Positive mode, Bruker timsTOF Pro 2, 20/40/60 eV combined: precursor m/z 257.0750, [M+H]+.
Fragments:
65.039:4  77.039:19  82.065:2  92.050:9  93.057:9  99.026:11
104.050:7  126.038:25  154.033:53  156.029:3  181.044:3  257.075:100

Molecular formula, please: C14H12N2OS. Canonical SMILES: Cc1sc2ncnc(Oc3ccccc3)c2c1C.
